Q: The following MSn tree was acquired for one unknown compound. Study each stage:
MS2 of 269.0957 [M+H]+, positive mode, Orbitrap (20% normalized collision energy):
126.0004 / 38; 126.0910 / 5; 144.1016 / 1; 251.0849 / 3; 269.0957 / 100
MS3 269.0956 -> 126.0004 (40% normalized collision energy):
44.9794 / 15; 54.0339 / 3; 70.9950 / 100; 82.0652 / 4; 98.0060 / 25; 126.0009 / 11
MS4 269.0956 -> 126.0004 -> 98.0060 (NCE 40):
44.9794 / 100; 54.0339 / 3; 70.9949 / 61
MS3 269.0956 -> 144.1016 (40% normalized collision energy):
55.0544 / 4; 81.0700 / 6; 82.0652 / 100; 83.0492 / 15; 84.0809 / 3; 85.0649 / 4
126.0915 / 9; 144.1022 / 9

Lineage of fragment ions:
C12H17N2O3S+ -(C7H13NO2)-> C5H4NOS+ -(CO)-> C4H4NS+
C12H17N2O3S+ -(C5H3NOS)-> C7H14NO2+
{"formula": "C12H16N2O3S", "smiles": "Cc1ncsc1C(=O)N1CCC(CC(=O)O)CC1"}
